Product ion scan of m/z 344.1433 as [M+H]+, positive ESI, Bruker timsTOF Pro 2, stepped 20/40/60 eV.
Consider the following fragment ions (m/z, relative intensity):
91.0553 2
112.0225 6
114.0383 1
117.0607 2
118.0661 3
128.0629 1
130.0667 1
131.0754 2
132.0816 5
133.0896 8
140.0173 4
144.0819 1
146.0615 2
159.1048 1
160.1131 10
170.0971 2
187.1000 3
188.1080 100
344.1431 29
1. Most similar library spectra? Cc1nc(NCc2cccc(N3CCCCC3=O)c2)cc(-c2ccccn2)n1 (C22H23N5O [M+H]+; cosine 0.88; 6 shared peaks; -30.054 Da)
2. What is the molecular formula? C18H21N3O2S
3. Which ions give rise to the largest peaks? 188.1080 C12H14NO+, 160.1131 C11H14N+, 133.0896 C9H11N+
4. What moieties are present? amide, lactam, benzene ring, thiazole
5. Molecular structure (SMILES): CCc1ncc(C(=O)NCc2cccc(N3CCCCC3=O)c2)s1
6. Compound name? 2-ethyl-N-{[3-(2-oxopiperidin-1-yl)phenyl]methyl}-1,3-thiazole-5-carboxamide
